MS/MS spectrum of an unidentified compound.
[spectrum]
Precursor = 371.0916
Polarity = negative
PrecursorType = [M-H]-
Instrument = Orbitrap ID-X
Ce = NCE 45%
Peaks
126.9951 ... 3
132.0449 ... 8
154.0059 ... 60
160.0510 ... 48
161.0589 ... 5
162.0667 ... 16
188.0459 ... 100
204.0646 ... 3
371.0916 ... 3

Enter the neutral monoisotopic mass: 372.0989. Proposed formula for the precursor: C18H16ClN4O3-. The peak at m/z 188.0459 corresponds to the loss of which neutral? C9H10ClNO. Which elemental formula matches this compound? C18H17ClN4O3. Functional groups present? amide; benzene ring; pyrazole; pyrimidine; aryl chloride. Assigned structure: Cc1nc2cc[nH]n2c(=O)c1CC(=O)NC1CCOc2c(Cl)cccc21.
